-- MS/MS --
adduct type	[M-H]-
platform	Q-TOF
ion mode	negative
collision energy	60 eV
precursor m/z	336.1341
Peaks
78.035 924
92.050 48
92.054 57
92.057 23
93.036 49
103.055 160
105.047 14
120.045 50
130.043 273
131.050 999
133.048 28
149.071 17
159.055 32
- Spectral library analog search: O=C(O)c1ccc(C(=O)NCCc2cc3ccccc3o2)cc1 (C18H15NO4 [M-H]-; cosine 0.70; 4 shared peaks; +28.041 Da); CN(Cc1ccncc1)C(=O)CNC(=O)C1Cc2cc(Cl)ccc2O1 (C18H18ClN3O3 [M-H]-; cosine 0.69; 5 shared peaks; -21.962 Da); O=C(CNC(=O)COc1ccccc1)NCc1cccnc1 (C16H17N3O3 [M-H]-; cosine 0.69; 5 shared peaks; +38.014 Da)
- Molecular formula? C19H19N3O3
- Structure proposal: O=C(CCNC(=O)C1=Cc2ccccc2OC1)NCc1ccncc1
